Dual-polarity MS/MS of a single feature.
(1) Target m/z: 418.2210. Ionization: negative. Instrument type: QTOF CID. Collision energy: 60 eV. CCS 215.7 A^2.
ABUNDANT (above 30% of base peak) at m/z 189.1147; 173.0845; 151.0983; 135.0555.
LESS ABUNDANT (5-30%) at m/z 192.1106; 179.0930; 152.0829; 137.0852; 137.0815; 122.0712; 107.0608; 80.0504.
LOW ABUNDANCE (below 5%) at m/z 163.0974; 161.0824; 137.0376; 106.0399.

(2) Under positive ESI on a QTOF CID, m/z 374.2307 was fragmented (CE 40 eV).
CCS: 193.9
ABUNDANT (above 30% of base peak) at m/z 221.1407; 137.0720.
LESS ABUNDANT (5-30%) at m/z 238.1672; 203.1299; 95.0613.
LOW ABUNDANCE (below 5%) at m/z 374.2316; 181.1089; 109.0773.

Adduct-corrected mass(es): 373.2228 from 418.2210 as [M+HCOO]-, 373.2234 from 374.2307 as [M+H]+.
1. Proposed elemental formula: C18H27N7O2
2. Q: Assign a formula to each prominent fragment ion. from the [M+HCOO]- precursor, 189.1147 C10H13N4-, 173.0845 C9H9N4-, 152.0829 C7H10N3O-, 151.0983 C7H11N4-, 135.0555 C7H7N2O-
3. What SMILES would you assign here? CN(C)c1cc(N2CC(O)CC2CNC(=O)CCc2nccn2C)ncn1
